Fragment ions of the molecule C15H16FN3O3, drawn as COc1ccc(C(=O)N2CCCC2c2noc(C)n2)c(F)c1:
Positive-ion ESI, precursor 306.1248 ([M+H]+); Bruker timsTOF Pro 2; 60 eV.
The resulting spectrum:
# m/z	INTENSITY
74.015	29
75.023	89
77.039	292
81.013	47
82.021	142
95.029	605
97.045	114
110.016	814
125.040	63
138.012	69
153.035	999
